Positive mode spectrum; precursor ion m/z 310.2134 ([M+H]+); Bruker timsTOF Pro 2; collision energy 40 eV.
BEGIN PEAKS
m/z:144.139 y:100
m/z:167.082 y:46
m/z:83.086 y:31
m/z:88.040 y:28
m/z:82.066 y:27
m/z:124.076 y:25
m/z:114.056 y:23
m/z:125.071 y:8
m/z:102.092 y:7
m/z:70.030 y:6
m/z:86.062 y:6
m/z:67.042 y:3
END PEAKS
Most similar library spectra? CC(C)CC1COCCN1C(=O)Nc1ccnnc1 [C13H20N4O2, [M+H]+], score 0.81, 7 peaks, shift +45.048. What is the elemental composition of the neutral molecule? C16H27N3O3. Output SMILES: Cc1noc(C)c1CCNC(=O)N1CCOCC1CC(C)C.
